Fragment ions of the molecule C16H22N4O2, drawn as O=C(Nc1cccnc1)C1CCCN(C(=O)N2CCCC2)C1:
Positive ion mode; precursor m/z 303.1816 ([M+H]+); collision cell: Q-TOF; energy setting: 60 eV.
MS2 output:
M/Z | 78.0350 | 80.0503 | 82.0661 | 84.0819 | 94.0296 | 95.0608 | 98.0610 | 107.0616 | 112.0763 | 121.0405 | 133.0765 | 171.0922
Relative | 34 | 5 | 3 | 55 | 3 | 7 | 97 | 14 | 14 | 100 | 3 | 3
ion | C5H4N+ | C5H6N+ | C5H8N+ | C5H10N+ | C5H4NO+ | C5H7N2+ | C5H8NO+ | C6H7N2+ | C6H10NO+ | C6H5N2O+ | C8H9N2+ | C11H11N2+
